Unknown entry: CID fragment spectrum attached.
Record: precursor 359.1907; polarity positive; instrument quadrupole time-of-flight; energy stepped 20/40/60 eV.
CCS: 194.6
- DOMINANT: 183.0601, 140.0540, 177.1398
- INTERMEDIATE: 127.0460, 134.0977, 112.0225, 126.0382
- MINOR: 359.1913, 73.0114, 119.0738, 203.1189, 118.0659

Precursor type [M+H]+; M(neutral) = 359.1907 - 1.0073 = 358.1834 Da.
10 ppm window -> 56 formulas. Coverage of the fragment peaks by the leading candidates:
C16H27FN4O2S -1.3 ppm, 99%
C19H26N4OS +1.9 ppm, 99%
C11H22N10O4 +2.4 ppm, 70%
C17H31N2O2PS -2.7 ppm, 99%
C18H31ClN2OS -3.2 ppm, 99%
Equal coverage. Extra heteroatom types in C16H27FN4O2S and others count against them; C19H26N4OS stands (+1.9 ppm, RDBE 9).
Fragment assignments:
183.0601 C8H11N2OS+, loss of C11H16N2
177.1398 C11H17N2+, loss of C8H10N2OS
140.0540 C7H10NS+, loss of C12H17N3O
134.0977 C9H12N+, loss of C10H15N3OS
127.0460 C6H9NS+, loss of C13H18N3O
Annotated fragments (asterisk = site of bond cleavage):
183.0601 *C(=O)NCC(C)c1ncc(C)s1
177.1398 *N1CCN(c2ccccc2C)CC1
140.0540 *CC(C)c1ncc(C)s1
127.0460 *C(C)c1ncc(C)s1
Output: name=N-[2-(5-methyl-1,3-thiazol-2-yl)propyl]-4-(2-methylphenyl)piperazine-1-carboxamide; formula=C19H26N4OS; smiles=n1cc(C)sc1C(C)CNC(=O)N1CCN(c2ccccc2C)CC1
